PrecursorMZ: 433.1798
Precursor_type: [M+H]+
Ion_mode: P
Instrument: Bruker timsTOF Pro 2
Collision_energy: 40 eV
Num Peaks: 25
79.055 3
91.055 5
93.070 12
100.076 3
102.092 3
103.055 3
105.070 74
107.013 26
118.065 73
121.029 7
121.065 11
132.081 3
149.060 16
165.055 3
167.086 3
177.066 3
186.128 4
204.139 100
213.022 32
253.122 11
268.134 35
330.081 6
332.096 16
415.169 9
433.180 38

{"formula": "C22H28N2O5S", "smiles": "O=S(=O)(NCc1ccccc1CN1CCC(O)CC1)c1cccc2c1OCCCO2"}
